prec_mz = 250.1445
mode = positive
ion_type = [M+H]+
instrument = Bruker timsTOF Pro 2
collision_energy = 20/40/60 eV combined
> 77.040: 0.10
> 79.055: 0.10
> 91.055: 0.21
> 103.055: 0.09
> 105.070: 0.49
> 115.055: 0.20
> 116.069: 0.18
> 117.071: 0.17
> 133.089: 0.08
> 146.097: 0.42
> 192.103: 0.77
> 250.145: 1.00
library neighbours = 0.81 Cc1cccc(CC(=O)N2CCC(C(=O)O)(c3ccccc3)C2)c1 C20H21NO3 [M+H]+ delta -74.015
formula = C14H19NO3
groups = carboxylic acid, tertiary amine, benzene ring, morpholine
smiles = c1cccc(C2OCC(C)N(CC(=O)O)C2C)c1
name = 2-(3,5-dimethyl-2-phenylmorpholin-4-yl)acetic acid
